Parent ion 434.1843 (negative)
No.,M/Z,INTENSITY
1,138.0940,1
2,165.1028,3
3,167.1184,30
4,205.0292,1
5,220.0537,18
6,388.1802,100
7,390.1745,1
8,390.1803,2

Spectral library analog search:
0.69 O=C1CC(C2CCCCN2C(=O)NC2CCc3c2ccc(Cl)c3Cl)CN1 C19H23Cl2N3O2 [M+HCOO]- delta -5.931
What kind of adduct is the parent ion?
[M+HCOO]-
Formulas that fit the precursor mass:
C21H28ClN3O2 (-2.3 ppm), C13H31N3O8S (+7.5 ppm), C16H28FN5O3S (-9.2 ppm); 77 CHNOPSFCl formulas within 10 ppm
Neutral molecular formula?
C21H28ClN3O2
Looking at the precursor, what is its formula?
C22H29ClN3O4-
Losses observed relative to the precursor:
CH2O2 (formic acid from the adduct) to 388.1802
Functional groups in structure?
lactam; urea; benzene ring; piperidine; aryl chloride
Tentative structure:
CC1CC1C(NC(=O)N1CCCCC1C1CNC(=O)C1)c1ccc(Cl)cc1
Instrument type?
Bruker timsTOF Pro 2
Collision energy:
20/40/60 eV combined
Collision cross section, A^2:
204.7
